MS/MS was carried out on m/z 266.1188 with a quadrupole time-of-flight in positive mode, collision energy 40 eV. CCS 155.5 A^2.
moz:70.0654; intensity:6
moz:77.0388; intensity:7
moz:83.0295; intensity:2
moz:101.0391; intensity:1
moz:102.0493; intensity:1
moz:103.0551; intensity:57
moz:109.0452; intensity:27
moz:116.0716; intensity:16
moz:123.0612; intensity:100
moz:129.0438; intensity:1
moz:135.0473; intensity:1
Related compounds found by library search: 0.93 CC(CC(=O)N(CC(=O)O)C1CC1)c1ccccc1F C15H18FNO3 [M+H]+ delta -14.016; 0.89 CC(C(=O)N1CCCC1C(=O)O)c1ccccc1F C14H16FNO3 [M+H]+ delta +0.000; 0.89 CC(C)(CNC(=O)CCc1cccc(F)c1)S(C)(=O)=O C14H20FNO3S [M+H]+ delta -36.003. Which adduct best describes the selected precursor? [M+H]+. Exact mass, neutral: 265.1114. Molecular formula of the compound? C14H16FNO3. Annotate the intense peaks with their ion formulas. 123.0612 C8H8F+; 116.0716 C5H10NO2+; 109.0452 C7H6F+. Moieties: carboxylic acid; amide; benzene ring; aryl fluoride. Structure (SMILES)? O=C(O)CN(C(=O)CCc1ccccc1F)C1CC1.
